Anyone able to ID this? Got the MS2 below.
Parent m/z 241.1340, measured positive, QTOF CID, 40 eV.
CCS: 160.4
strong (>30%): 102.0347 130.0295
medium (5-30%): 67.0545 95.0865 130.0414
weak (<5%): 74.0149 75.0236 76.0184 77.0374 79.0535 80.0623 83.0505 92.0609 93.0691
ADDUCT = [M+H]+
FORMULA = C15H16N2O
SMILES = O=C(NC(C1CC1)C1CC1)c1cccc(C#N)c1
